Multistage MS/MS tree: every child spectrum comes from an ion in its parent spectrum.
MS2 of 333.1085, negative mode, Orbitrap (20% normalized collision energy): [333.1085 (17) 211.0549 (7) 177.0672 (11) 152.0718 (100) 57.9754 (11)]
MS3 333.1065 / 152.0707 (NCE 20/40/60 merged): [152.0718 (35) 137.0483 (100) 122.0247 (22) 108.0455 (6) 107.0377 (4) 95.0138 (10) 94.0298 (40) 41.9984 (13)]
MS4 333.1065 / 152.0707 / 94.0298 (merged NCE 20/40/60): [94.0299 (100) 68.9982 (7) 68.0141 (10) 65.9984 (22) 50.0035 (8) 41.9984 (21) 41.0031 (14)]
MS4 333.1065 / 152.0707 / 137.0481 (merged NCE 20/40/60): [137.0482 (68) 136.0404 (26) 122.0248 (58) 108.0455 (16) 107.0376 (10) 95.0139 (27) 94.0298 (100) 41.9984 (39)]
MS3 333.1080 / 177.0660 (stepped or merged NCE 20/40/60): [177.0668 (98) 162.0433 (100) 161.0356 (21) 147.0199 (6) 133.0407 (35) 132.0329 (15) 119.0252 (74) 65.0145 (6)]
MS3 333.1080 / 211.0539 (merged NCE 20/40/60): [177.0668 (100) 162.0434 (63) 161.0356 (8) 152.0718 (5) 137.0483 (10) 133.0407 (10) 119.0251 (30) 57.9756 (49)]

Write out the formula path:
C17H18FN2O2S-, minus C9H8FNS gives C8H10NO2-, minus C3H6O gives C5H4NO-
C17H18FN2O2S-, minus C9H8FNS gives C8H10NO2-, minus CH3 gives C7H7NO2-
C17H18FN2O2S-, minus C8H7F gives C9H11N2O2S-
Adduct: [M-H]-
Formula: C17H19FN2O2S
Smiles: COc1cc(NC(=S)NCCc2ccc(F)cc2)cc(OC)c1
Name: 1-(3,5-dimethoxyphenyl)-3-[2-(4-fluorophenyl)ethyl]thiourea
